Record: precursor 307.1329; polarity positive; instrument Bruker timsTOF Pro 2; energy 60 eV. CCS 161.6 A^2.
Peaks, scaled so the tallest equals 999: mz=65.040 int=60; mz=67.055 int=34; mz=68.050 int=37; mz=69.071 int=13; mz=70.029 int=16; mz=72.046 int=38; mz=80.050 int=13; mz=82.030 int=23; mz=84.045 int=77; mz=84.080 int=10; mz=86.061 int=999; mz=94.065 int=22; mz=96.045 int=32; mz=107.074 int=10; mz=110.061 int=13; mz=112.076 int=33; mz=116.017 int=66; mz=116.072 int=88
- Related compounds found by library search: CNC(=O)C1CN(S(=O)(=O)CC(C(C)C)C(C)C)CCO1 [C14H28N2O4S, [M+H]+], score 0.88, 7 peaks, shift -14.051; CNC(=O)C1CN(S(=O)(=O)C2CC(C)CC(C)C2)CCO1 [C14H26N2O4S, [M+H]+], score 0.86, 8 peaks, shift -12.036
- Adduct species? [M+H]+
- What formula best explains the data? C12H22N2O5S
- Main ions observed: 116.072 C5H10NO2+, 116.017 C4H6NOS+, 86.061 C4H8NO+, 84.045 C4H6NO+, 72.046 C3H6NO+, 68.050 C4H6N+, 67.055 C5H7+, 65.040 C5H5+
- Identify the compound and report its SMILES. O(C)CC1(S(=O)(=O)N2CCOC(C(=O)NC)C2)CC1C
